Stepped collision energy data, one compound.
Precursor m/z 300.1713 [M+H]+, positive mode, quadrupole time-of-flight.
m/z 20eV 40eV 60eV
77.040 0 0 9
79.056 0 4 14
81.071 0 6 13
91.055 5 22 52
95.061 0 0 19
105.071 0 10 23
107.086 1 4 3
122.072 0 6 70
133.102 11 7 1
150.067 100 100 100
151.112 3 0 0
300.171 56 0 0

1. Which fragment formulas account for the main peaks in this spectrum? 150.067 C7H8N3O+; 133.102 C10H13+; 122.072 C6H8N3+; 105.071 C8H9+; 95.061 C5H7N2+; 91.055 C7H7+; 81.071 C6H9+; 79.056 C6H7+
2. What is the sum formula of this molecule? C17H21N3O2
3. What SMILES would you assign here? O=C1CN(C(=O)C2CC2C2CCCCC2)c2ccncc2N1
